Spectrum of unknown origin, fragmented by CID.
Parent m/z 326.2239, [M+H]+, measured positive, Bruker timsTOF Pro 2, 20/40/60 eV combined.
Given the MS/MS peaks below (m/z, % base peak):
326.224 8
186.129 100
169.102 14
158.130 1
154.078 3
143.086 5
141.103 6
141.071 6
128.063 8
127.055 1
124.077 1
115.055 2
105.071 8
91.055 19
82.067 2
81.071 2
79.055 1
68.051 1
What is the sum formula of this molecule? C20H27N3O. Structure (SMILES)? C1CC2CC(c3ccccc3)=CC1N2C(=O)NC1CCC(CN)C1. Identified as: N-[3-(aminomethyl)cyclopentyl]-3-phenyl-8-azabicyclo[3.2.1]oct-2-ene-8-carboxamide.
